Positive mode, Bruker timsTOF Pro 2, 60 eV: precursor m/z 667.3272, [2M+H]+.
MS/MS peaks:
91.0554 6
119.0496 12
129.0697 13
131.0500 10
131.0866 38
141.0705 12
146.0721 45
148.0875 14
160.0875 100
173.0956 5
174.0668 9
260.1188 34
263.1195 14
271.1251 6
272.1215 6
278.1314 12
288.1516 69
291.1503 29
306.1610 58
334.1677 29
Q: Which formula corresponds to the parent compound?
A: C19H19N5O
Q: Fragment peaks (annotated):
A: 334.1677 C19H20N5O+, 141.0705 C11H9+, 131.0866 C10H11+, 129.0697 C10H9+, 119.0496 C8H7O+
Q: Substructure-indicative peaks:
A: 91.0554 = benzyl/tropylium
Q: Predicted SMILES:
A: Cc1ccc(-n2nnnc2N2CCC3(C2)OCc2ccccc23)cc1
